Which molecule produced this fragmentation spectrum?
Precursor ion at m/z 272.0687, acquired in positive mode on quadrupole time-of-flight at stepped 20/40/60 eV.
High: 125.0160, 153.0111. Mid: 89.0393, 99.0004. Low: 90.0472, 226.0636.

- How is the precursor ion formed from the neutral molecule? [M+H]+
- Determine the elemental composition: C12H14ClNO4
- Structure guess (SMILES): Cc1ccc(C(=O)NCC(C)(O)C(=O)O)c(Cl)c1
